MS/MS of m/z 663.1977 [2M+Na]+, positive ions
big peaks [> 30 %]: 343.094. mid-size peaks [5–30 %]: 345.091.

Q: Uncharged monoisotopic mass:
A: 320.1040
Q: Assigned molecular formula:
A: C15H17ClN4O2
Q: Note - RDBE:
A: 9
Q: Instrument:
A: Bruker timsTOF Pro 2
Q: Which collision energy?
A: 20 eV
Q: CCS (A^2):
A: 250.5
